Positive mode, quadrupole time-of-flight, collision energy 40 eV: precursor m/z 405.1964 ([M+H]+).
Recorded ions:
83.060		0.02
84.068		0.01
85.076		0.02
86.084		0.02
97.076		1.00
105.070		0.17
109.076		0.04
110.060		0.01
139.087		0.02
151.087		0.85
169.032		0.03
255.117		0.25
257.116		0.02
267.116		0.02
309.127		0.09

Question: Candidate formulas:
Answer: C17H35ClFO5P (-0.8 ppm), C20H28N4O3S (+2.3 ppm), C26H29O2P (-3.4 ppm), C11H33N8O2PS2 (-3.5 ppm); 113 CHNOPSFCl formulas within 10 ppm
Question: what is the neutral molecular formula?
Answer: C20H28N4O3S
Question: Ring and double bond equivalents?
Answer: 9
Question: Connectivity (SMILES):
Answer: Cc1ccc(C)c(S(=O)(=O)N2CCN(C(=O)CCn3nc(C)cc3C)CC2)c1
